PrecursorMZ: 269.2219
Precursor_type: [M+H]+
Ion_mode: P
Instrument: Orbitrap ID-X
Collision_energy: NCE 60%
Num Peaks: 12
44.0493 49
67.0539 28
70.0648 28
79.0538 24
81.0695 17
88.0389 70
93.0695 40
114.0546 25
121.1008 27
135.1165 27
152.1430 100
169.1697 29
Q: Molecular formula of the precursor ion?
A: C15H29N2O2+
Q: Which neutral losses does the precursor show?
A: C5H8O2 (C5H8O2 (Boc group as isobutene + CO2)) to 169.1697
Q: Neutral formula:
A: C15H28N2O2
Q: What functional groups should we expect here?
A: primary amine; carbamate; piperidine
Q: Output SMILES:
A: CC(C)(C)OC(=O)N1CCCC2(CCCC(N)C2)C1
